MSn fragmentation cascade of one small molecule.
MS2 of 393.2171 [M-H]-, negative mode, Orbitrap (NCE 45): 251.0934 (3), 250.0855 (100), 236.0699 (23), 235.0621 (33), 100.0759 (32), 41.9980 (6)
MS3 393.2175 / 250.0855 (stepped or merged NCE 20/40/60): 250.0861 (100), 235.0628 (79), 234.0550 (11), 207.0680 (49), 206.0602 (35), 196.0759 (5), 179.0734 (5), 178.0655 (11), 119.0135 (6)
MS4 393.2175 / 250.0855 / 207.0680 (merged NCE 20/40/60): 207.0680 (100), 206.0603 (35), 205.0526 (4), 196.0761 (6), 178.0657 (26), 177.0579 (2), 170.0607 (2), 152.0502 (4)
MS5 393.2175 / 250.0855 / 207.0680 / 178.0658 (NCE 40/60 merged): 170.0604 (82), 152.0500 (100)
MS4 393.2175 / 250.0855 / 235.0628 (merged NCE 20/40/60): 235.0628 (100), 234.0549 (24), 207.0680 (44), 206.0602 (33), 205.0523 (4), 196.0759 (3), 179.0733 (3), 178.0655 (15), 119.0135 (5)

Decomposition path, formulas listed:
C24H29N2O3-, minus C8H17NO gives C16H12NO2-, minus C2H3O gives C14H9NO-, minus CHO gives C13H8N-
C24H29N2O3-, minus C8H17NO gives C16H12NO2-, minus CH3 gives C15H9NO2-
Formula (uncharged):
C24H30N2O3
Predicted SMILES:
CCOc1ccc(C(CNC(=O)CC(C)C)c2c[nH]c3ccccc23)cc1OC
